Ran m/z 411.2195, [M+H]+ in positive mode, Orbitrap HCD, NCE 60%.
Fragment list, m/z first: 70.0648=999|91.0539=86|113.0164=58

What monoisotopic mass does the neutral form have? 410.2118
Candidate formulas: C23H27FN4O2 (+1.0 ppm), C23H35FOS2 (+2.2 ppm), C18H27F5N4O (+4.2 ppm), C23H36ClO2P (-4.7 ppm); 43 CHNOPSFCl formulas within 5 ppm
What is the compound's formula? C23H27FN4O2
Major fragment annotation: 91.0539 C7H7+; 70.0648 C4H8N+
Informative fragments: 91.0539 = benzyl/tropylium; 70.0648 = pyrrolinium (proline/pyrrolidine immonium)
Which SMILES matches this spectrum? O=C(C1CCCN1C(=O)Cc1ccccc1)N1CCCN(c2ncccc2F)CC1
Compound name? 1-{2-[4-(3-fluoropyridin-2-yl)-1,4-diazepane-1-carbonyl]pyrrolidin-1-yl}-2-phenylethan-1-one
